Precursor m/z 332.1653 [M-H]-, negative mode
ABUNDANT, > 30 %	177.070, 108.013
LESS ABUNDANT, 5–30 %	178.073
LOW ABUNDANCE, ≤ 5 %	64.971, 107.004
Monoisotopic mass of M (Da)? 333.1722
What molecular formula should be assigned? C14H27N3O4S
Label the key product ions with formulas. 177.070 C6H13N2O2S-, 108.013 C2H6NO2S-, 64.971 HO2S-
Structure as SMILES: O1CCCCC1CCNC(=O)N1CCC(S(=O)(=O)NCC)C1
Can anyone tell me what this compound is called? 3-(ethylsulfamoyl)-N-[2-(oxan-2-yl)ethyl]pyrrolidine-1-carboxamide
MS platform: Bruker timsTOF Pro 2
Collision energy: 20/40/60 eV combined
Collision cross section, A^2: 173.9
